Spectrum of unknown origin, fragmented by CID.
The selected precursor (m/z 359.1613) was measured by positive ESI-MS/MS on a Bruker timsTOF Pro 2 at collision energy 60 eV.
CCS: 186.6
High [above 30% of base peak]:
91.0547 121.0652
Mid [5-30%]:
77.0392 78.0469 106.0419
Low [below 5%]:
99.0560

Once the [M+H]+ adduct is accounted for, M = 359.1613 - 1.0073 = 358.1540 Da.
Formula: C19H22N2O5, +3.2 ppm, RDBE 10 (one of 70 candidates at 10 ppm).
Fragment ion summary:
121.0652 C8H9O+, loss of C11H14N2O4
106.0419 C7H6O+, loss of C12H17N2O4
91.0547 C7H7+, loss of C12H16N2O5; benzyl/tropylium
78.0469 C6H6+, loss of C13H17N2O5
77.0392 C6H5+, loss of C13H18N2O5; phenyl
Fragmentation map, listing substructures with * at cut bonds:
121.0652 *Cc1cccc(OC)c1
106.0419 *c1cccc(OC)c1
91.0547 *Cc1cccc(*)c1
78.0469 *c1cccc(*)c1
Name: 3-[2-(1,3-dioxaindan-5-yloxy)ethyl]-1-[(3-methoxyphenyl)methyl]-1-methylurea; Formula: C19H22N2O5; SMILES: COc1cccc(CN(C)C(=O)NCCOc2ccc3c(c2)OCO3)c1
